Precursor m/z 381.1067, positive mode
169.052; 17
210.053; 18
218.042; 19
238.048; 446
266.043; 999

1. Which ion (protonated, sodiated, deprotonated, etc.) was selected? [M+H]+
2. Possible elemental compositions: C9H17F4N6O4P (+2.4 ppm), C18H15F3N2O4 (+2.7 ppm), C16H17F5N2OS (+3.3 ppm), C14H22Cl2N4O4 (-6.3 ppm); 165 CHNOPSFCl formulas within 10 ppm
3. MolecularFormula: C18H15F3N2O4
4. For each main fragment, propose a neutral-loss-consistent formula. 266.043 C13H7F3NO2+; 238.048 C12H7F3NO+
5. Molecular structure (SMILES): O=C(O)C1CCCN1C(=O)c1ccc(Oc2ccc(C(F)(F)F)cn2)cc1
6. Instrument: Bruker timsTOF Pro 2
7. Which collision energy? 40 eV
